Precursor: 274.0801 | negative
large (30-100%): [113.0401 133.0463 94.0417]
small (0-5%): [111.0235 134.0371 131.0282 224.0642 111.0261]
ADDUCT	[M-H]-
FORMULA	C14H11F2N3O
FRAGMENTS	133.0463 C9H6F-, 113.0401 C9H5-
SMILES	O=C(Nc1cnccn1)C1CC1c1ccc(F)cc1F
INSTRUMENT	Bruker timsTOF Pro 2
COLLISION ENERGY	60 eV
CCS	163.9
